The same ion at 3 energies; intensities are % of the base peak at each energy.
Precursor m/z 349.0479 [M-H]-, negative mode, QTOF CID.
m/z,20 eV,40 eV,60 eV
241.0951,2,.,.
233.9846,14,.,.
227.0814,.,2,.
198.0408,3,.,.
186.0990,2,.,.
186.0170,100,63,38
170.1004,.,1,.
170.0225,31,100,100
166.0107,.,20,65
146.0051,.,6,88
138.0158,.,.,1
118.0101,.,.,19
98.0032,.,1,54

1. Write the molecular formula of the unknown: C13H13F3N2O4S
2. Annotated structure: CCCN(CC(=O)O)S(=O)(=O)c1ccc(C(F)(F)F)cc1C#N
